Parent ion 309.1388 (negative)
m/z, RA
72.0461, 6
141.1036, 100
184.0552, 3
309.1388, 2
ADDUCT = [M-H]-
CANDIDATE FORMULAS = C14H22N4O2S (-0.9 ppm), C11H23FN4O3S (-4.6 ppm), C11H20F6N2O (-6.1 ppm), C11H21ClF2N6 (-7.6 ppm), C9H20ClFN8O (+9.1 ppm); 30 CHNOPSFCl formulas within 10 ppm
FORMULA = C14H22N4O2S
RDBE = 6
SMILES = CCc1cnc(CNC(=O)N2CCCC(C(=O)NC)C2)s1
NAME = N1-[(5-ethyl-1,3-thiazol-2-yl)methyl]-N3-methylpiperidine-1,3-dicarboxamide
INSTRUMENT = Bruker timsTOF Pro 2
COLLISION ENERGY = stepped 20/40/60 eV
CCS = 175.9
